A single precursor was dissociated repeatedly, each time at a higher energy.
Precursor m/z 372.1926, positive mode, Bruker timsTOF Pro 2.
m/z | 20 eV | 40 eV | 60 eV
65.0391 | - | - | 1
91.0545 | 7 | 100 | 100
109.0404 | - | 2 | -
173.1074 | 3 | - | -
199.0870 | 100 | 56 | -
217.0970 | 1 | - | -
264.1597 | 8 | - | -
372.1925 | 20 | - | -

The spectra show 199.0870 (C12H11N2O+) as the strongest signal at low energy, with 91.0545 (C7H7+) taking its place at high energy.
{"adduct": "[M+H]+", "fragments": "199.0870 C12H11N2O+, 91.0545 C7H7+", "formula": "C20H25N3O4", "smiles": "Cc1c(C(=O)N(CCC(=O)O)C2CCOCC2)cnn1Cc1ccccc1"}
